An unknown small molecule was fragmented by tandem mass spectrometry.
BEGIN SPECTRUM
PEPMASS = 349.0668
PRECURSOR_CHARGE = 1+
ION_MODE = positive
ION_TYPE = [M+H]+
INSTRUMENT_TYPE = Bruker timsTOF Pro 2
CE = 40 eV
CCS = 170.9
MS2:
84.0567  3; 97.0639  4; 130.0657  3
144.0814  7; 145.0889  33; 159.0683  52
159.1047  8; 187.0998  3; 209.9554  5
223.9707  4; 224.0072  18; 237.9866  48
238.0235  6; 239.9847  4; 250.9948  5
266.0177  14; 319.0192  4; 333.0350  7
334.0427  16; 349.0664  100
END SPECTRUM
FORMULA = C15H17BrN4O
SMILES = N1(C(=O)c2cnnn2C)CCC(C)(C)c2ccc(Br)cc21
